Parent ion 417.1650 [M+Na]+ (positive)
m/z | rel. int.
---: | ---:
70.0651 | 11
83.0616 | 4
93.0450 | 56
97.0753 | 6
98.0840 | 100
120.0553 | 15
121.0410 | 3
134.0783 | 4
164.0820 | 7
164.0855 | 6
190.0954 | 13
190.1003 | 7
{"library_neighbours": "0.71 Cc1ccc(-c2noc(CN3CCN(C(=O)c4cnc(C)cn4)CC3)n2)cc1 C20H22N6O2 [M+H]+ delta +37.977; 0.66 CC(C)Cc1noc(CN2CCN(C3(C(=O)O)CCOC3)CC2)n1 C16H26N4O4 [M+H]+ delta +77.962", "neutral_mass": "394.1753", "candidate_formulas": "C20H22N6O3 (+1.1 ppm), C16H27F5O5 (-5.3 ppm), C17H31F5S2 (-7.5 ppm), C18H32Cl2N2O3 (-8.2 ppm), C18H29F3N2S2 (+8.5 ppm); 108 CHNOPSFCl formulas within 10 ppm", "formula": "C20H22N6O3", "smiles": "COc1ccc(-c2noc(CN3CCN(C(=O)c4cnc(C)cn4)CC3)n2)cc1", "instrument": "Bruker timsTOF Pro 2", "collision_energy": "60 eV", "ccs": "195.6"}
